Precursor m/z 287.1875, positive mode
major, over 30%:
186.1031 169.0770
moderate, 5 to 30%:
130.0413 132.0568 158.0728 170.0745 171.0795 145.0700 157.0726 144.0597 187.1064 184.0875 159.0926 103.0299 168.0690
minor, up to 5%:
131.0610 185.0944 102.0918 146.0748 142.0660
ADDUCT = [M+H]+
FORMULA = C16H22N4O
FRAGMENTS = 186.1031 C11H12N3+; 184.0875 C11H10N3+; 169.0770 C11H9N2+; 159.0926 C10H11N2+; 158.0728 C9H8N3+; 132.0568 C7H6N3+; 130.0413 C7H4N3+; 103.0299 C6H3N2+
SMILES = CC1CN(C2CCN(c3cnccc3C#N)CC2)CCO1
INSTRUMENT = Bruker timsTOF Pro 2
COLLISION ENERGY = 40 eV
CCS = 163.6
